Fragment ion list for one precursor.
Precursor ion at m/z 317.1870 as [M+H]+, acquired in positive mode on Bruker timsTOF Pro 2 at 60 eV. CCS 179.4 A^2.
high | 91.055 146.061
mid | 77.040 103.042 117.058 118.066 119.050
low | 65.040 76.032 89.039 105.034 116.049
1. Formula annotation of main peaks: 146.061 C9H8NO+, 119.050 C8H7O+, 118.066 C8H8N+, 117.058 C8H7N+, 103.042 C7H5N+, 91.055 C7H7+, 77.040 C6H5+, 65.040 C5H5+
2. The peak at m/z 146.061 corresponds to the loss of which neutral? C9H17NO2
3. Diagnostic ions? 91.055 = benzyl/tropylium, 77.040 = phenyl
4. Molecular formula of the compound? C18H24N2O3
5. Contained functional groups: alcohol; methoxy; tertiary amine; nitrile; benzene ring; morpholine
6. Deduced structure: COc1ccc(CN2CCOCC2C2CCCC2O)cc1C#N
7. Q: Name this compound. 5-{[3-(2-hydroxycyclopentyl)morpholin-4-yl]methyl}-2-methoxybenzonitrile
